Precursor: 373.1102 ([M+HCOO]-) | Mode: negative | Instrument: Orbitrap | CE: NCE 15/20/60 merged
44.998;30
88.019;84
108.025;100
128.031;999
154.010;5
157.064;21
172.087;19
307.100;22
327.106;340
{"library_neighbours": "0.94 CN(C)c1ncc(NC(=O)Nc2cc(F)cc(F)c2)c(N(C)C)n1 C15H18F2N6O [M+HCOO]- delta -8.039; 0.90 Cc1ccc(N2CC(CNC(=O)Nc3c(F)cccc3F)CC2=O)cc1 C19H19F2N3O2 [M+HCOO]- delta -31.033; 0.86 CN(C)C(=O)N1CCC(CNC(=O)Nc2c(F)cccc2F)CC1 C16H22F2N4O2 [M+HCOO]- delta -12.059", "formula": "C17H14F2N4O", "groups": "urea; benzene ring; pyrazole; aryl fluoride", "smiles": "Fc1cc(F)ccc1NC(=O)Nc1cnn(C)c1-c1ccccc1"}
